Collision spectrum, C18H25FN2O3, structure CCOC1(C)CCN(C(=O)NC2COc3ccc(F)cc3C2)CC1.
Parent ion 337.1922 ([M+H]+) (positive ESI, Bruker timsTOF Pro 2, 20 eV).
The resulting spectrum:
82.066 11 C5H8N+
98.097 6 C6H12N+
124.077 26
170.118 7 C9H16NO2+
291.151 100 C16H20FN2O2+
337.193 2 C18H26FN2O3+
